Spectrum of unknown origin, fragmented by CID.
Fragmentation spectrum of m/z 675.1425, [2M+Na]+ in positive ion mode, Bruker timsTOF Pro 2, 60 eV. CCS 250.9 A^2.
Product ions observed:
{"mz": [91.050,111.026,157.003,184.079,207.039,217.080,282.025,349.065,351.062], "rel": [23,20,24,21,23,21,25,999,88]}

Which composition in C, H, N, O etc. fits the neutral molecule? C14H18N2O3S2
Write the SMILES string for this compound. COc1cc(NCc2ccsc2)ccc1S(=O)(=O)N(C)C
